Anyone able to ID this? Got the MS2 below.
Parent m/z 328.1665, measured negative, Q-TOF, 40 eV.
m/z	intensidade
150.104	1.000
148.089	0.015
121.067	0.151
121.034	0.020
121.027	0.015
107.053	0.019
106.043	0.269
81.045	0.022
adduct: [M-H]-
neutral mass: 329.1739
fragments: 150.104 C8H12N3-, 121.067 C8H9O-, 106.043 C5H4N3-
formula: C18H23N3O3
rdbe: 9
groups: amide, methoxy, benzene ring, piperidine, pyrazole
smiles: O=C(COCc1cccc(OC)c1)N1CCCC(c2ccn[nH]2)C1
